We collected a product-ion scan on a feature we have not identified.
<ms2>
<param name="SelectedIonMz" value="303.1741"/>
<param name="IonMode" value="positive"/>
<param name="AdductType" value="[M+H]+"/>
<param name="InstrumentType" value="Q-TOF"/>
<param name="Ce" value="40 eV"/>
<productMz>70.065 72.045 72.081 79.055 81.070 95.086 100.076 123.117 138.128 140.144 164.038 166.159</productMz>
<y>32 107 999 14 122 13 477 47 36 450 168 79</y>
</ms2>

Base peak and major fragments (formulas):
140.144 C9H18N+; 100.076 C5H10NO+; 72.081 C4H10N+
Formula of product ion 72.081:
C4H10N+
So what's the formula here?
C14H26N2O3S
In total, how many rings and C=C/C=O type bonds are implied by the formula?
3
Substructure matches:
amide, sulfonamide, piperidine
Top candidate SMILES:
CC(C(=O)N(C)C)S(=O)(=O)N1CCCC2(CCCC2)C1
